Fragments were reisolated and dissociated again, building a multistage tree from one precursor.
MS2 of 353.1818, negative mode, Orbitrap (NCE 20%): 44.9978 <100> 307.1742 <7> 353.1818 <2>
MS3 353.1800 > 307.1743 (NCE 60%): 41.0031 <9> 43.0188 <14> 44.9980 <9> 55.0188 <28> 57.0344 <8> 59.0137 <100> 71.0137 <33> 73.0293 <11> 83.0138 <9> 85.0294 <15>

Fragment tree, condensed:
C15H29O9- -(CH2O2)-> C14H27O7-
1. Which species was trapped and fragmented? [M+HCOO]-
2. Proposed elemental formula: C14H28O7
3. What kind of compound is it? Fatty Acyls / Fatty acyl glycosides
4. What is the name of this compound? (2R,3S,4S,5R,6R)-2-(hydroxymethyl)-6-(3-hydroxy-6-methylheptoxy)oxane-3,4,5-triol
5. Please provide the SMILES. CC(C)CCC(O)CCOC1OC(CO)C(O)C(O)C1O
